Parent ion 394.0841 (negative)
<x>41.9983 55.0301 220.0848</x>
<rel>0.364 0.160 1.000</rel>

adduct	[M-H]-
formula	C17H19Cl2N5O2
smiles	C1CCN(C(=O)c2cc(Cl)ccc2Cl)C1C(=O)NCc1nnc(C)n1C
instrument	Orbitrap ID-X
collision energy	60% (normalized)
